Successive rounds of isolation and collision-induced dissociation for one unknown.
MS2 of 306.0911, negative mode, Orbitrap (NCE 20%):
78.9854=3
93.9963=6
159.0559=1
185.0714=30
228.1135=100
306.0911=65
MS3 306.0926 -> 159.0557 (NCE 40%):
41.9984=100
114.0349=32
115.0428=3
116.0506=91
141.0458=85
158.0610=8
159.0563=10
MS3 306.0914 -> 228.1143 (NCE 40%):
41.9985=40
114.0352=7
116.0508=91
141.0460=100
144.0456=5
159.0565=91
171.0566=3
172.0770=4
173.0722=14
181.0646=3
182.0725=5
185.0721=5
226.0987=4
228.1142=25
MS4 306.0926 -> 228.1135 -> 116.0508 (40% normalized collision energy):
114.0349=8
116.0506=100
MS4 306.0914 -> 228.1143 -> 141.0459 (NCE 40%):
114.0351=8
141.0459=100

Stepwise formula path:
C14H16N3O3S- -(C5H9NO2S)-> C9H7N2O-
C14H16N3O3S- -(CH2O2S)-> C13H14N3O- -(C5H8N2O)-> C8H6N-
C14H16N3O3S- -(CH2O2S)-> C13H14N3O- -(C4H9NO)-> C9H5N2-
adduct: [M-H]-
formula: C14H17N3O3S
smiles: c12cccc(C(=O)N3CCN(S(C)(=O)=O)CC3)c1[nH]cc2
